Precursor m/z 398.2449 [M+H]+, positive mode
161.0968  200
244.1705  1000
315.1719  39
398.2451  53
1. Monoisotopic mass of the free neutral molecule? 397.2365
2. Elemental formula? C23H31N3O3
3. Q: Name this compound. 1-[(2,2-dimethyl-2,3-dihydro-1-benzofuran-7-yl)methyl]-2-[5-(oxan-4-yl)-1,3,4-oxadiazol-2-yl]piperidine
4. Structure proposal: CC1(C)Cc2cccc(CN3CCCCC3c3nnc(C4CCOCC4)o3)c2O1
5. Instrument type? Bruker timsTOF Pro 2
6. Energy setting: 20 eV
7. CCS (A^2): 200.9
